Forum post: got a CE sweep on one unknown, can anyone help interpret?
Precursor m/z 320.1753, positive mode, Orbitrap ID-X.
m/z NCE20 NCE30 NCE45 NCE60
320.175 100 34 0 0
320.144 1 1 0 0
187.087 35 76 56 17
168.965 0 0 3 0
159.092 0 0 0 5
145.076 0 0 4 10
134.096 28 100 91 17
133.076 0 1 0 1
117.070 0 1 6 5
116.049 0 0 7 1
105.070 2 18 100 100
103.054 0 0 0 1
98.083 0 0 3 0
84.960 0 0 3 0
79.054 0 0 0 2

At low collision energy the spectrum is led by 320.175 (C20H22N3O+); at high energy, 105.070 (C8H9+) takes over.
{"adduct": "[M+H]+", "fragments": "187.087 C11H11N2O+; 145.076 C9H9N2+; 134.096 C9H12N+; 105.070 C8H9+", "formula": "C20H21N3O", "smiles": "c1ccccc1CCN1CC(c2nc3ccccc3n2C)CC1=O"}
